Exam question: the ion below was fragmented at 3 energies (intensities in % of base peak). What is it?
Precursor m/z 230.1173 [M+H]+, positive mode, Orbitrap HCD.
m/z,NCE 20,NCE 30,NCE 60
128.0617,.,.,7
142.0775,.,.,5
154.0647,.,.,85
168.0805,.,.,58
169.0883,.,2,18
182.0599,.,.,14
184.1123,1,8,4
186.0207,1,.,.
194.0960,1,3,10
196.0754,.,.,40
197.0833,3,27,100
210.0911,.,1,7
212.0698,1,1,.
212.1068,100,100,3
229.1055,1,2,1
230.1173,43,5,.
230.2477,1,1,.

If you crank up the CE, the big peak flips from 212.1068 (C14H14NO+) to 197.0833 (C13H11NO+).
- Assign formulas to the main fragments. 212.1068 C14H14NO+; 197.0833 C13H11NO+; 196.0754 C13H10NO+; 182.0599 C12H8NO+; 169.0883 C12H11N+; 168.0805 C12H10N+; 154.0647 C11H8N+
- Formula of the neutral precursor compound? C14H15NO2
- What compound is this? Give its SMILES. c1cc(C)n(-c2ccc(C)cc2C(=O)O)c1C
